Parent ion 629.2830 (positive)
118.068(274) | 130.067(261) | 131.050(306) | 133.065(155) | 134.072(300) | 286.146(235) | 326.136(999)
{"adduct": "[2M+Na]+", "formula": "C17H21NO4", "fragments": "286.146 C17H20NO3+, 133.065 C9H9O+, 131.050 C9H7O+, 130.067 C9H8N+, 118.068 C8H8N+", "smiles": "COCC1(C(=O)O)CCCN(C(=O)C2Cc3ccccc32)C1", "instrument": "Bruker timsTOF Pro 2", "collision_energy": "60 eV", "ccs": "285.2"}
